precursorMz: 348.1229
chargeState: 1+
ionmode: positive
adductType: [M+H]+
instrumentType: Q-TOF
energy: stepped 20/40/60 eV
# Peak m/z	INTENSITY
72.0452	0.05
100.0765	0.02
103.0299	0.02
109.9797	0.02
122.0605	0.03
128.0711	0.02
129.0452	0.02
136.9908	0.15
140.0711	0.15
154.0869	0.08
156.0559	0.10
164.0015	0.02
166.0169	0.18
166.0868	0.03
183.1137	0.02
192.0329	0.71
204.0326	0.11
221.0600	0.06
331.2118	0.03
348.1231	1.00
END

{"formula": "C16H18ClN5O2", "smiles": "CN(C)C(=O)C1CC(=O)N(C2CN(c3ncc(C#N)cc3Cl)C2)C1"}
